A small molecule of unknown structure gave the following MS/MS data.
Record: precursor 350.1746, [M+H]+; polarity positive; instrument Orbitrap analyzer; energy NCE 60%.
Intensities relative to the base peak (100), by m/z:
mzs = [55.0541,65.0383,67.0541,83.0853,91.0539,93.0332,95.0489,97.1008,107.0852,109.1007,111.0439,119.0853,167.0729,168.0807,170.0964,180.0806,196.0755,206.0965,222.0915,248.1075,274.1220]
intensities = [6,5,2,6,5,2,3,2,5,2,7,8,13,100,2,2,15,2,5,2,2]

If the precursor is [M+H]+, then M = 350.1746 - 1.0073 = 349.1673 Da.
There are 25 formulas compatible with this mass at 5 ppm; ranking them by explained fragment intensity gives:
C22H23NO3 -1.3 ppm, 100%
C13H25FN5O3P -1.7 ppm, 100%
C16H24N5O2P +1.6 ppm, 97%
Parsimony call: C22H23NO3 (-1.3 ppm, RDBE 12) beats C13H25FN5O3P, which covers the fragments equally but needs more heteroatom kinds.
Breaking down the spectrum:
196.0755 C13H10NO+, loss of C9H14O2
168.0807 C12H10N+, loss of C10H14O3
167.0729 C12H9N+, loss of C10H15O3
119.0853 C9H11+, loss of C13H13NO3
111.0439 C6H7O2+, loss of C16H17NO
91.0539 C7H7+, loss of C15H17NO3
83.0853 C6H11+, loss of C16H13NO3
65.0383 C5H5+, loss of C17H19NO3
55.0541 C4H7+, loss of C18H17NO3
Fragment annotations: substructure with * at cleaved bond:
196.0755 *C(=O)N(c1ccccc1)c1ccccc1
168.0807 *N(c1ccccc1)c1ccccc1
167.0729 *N(c1ccccc1)c1ccccc1
Candidate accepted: O=C(N(c1ccccc1)c1ccccc1)C12CCC(C)(C(=O)O1)C2(C)C, C22H23NO3.
